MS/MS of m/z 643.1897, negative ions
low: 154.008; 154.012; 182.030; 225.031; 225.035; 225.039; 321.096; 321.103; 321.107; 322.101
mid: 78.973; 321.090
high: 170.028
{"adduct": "[2M-H]-", "neutral_mass": "322.0987", "formula": "C15H18N2O4S", "precursor_ion": "C30H35N4O8S2-", "fragments": "170.028 C7H8NO2S-; 78.973 HNO2S-", "rdbe": "8", "smiles": "Cc1cc(C(=O)NCCc2ccc(S(N)(=O)=O)cc2)c(C)o1", "instrument": "Bruker timsTOF Pro 2", "collision_energy": "60 eV", "ccs": "241.6"}
